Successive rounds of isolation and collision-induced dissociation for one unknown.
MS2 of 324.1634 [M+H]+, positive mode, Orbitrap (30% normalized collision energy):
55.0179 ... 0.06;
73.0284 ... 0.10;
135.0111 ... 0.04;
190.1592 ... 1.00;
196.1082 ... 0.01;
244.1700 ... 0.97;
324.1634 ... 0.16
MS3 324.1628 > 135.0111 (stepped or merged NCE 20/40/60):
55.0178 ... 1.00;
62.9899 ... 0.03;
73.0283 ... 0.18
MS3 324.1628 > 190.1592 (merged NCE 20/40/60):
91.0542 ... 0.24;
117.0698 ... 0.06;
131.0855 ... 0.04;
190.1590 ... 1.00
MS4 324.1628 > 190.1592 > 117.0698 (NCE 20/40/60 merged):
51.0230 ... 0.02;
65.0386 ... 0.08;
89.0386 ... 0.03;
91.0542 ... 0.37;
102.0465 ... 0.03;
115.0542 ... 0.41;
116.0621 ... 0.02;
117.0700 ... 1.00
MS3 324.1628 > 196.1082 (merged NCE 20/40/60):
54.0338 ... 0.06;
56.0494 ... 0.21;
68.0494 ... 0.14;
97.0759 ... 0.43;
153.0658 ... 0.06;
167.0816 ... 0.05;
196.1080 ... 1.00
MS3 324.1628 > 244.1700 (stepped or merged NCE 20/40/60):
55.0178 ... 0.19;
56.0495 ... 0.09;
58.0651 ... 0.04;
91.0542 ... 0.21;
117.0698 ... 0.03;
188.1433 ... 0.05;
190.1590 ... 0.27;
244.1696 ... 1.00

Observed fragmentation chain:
C17H26NO3S+ -(C13H19N)-> C4H7O3S+
C17H26NO3S+ -(C4H6O3S)-> C13H20N+ -(C4H11N)-> C9H9+
C17H26NO3S+ -(CH4O2S)-> C16H22NO+
1. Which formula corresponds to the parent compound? C17H25NO3S
2. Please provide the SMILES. CS(=O)(=O)CCC(=O)N1CCC(CCc2ccccc2)CC1
